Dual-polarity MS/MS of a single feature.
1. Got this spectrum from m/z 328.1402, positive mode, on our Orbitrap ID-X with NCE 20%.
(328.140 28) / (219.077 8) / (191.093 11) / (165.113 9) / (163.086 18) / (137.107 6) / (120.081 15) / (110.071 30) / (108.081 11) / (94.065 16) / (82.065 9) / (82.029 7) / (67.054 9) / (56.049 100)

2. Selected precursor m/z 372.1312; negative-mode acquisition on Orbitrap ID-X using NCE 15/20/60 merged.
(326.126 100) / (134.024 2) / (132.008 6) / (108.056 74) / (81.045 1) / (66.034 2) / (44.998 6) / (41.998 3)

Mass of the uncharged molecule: 327.1329 from 328.1402 as [M+H]+, 327.1330 from 372.1312 as [M+HCOO]-.
1. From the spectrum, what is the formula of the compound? C16H17N5O3
2. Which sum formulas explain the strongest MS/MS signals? from the [M+H]+ precursor, 191.093 C9H11N4O+, 163.086 C9H11N2O+, 110.071 C5H8N3+, 94.065 C6H8N+, 56.049 C3H6N+
3. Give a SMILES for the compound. O=C(Nc1ccc2c(c1)OCO2)N1CC(n2cc(C3CC3)nn2)C1
